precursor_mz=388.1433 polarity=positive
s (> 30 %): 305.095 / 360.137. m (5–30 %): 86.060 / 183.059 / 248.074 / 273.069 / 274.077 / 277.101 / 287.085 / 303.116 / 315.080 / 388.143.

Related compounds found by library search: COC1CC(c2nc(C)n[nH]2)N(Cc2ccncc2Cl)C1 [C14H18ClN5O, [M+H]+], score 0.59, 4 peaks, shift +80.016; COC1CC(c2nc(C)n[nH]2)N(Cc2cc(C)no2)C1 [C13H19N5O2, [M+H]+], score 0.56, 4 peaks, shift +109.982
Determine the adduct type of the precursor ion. [M+H]+
Exact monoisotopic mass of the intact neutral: 387.1365
Anyone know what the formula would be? C18H21N5O3S
Which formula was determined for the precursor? C18H22N5O3S+
Formula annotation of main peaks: 86.060 C4H8NO+
Best-matching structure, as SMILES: CCNC(=O)Cn1cc(-c2csc(-c3ccc(OCC)c(OC)c3)n2)nn1
Instrument: Orbitrap ID-X
Which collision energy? NCE 20
